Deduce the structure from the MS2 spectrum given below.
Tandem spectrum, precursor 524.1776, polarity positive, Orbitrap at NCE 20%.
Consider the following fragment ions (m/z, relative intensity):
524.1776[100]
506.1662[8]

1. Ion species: [M+H]+
2. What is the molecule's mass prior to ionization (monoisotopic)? 523.1701
3. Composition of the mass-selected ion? C28H28ClF5NO+
4. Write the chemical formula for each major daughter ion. 506.1662 C28H26ClF5N+
5. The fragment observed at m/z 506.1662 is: C28H26ClF5N+
6. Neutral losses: H2O (water) to 506.1662
7. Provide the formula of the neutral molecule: C28H27ClF5NO
8. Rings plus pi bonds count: 13
9. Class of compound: Benzenoids > Benzene and substituted derivatives > Diphenylmethanes
10. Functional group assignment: alcohol; tertiary amine; benzene ring; piperidine; trifluoromethyl; aryl fluoride; aryl chloride
11. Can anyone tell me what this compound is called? Penfluridol
12. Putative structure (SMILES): OC1(c2ccc(Cl)c(C(F)(F)F)c2)CCN(CCCC(c2ccc(F)cc2)c2ccc(F)cc2)CC1
